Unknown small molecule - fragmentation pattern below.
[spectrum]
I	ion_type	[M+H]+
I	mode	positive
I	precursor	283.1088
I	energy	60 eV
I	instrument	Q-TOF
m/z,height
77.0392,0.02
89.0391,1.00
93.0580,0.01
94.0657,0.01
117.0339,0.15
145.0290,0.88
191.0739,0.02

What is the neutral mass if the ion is [M+H]+? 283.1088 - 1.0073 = 282.1015 Da.
Accurate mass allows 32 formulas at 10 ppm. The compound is C16H14N2O3 (+3.8 ppm, 11 rings plus double bonds).
Assign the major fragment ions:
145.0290 C9H5O2+, loss of C7H10N2O
117.0339 C8H5O+, loss of C8H10N2O2
89.0391 C7H5+, loss of C9H10N2O3
The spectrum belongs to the C16H14N2O3 compound O=C(NCc1cccc(CO)n1)c1coc2ccccc12.
